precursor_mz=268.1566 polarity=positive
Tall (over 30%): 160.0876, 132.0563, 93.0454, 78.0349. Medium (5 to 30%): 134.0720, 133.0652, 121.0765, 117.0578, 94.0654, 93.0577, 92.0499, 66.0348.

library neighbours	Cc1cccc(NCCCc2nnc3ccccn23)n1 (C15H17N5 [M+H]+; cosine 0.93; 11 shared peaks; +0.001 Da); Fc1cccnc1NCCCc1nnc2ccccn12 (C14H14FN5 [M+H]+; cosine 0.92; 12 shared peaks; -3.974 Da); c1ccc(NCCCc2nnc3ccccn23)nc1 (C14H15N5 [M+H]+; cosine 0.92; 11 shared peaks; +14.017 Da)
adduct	[M+H]+
formula	C15H17N5
fragments	160.0876 C9H10N3+, 132.0563 C7H6N3+, 93.0577 C6H7N+, 93.0454 C5H5N2+, 78.0349 C5H4N+
smiles	Cc1ccnc(NCCCc2nnc3ccccn23)c1
instrument	Bruker timsTOF Pro 2
collision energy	60 eV
